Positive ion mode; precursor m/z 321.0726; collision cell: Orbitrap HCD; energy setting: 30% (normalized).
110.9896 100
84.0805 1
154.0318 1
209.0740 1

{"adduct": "[M+H]+", "neutral_mass": "320.0653", "candidate_formulas": "C15H16N2O2S2 (0.0 ppm), C20H10F2O2 (+1.4 ppm), C11H19ClF2O4S (-2.3 ppm), C12H17O8P (-2.4 ppm), C15H11ClF2N4 (+4.0 ppm); 44 CHNOPSFCl formulas within 5 ppm", "formula": "C15H16N2O2S2", "fragments": "110.9896 C5H3OS+", "rdbe": "9", "smiles": "C1CN(C(=O)c2cccs2)CC(C)N1C(=O)c1cccs1"}
